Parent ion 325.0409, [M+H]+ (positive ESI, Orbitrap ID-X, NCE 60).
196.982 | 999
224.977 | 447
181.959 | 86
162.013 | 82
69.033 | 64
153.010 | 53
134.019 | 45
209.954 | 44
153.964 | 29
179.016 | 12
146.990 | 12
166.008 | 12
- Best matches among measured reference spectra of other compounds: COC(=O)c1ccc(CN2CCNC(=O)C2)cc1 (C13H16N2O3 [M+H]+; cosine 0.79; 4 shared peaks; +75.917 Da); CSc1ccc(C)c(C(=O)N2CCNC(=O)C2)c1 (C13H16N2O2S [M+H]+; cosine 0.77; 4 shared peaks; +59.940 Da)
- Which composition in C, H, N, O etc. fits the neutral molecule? C14H13ClN2O3S
- For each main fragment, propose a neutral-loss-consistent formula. 224.977 C10H6ClO2S+, 196.982 C9H6ClOS+, 181.959 C8H3ClOS+
- Chemical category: 1-benzothiophenes
- In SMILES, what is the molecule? COc1ccc2c(Cl)c(C(=O)NNC(=O)C3CC3)sc2c1
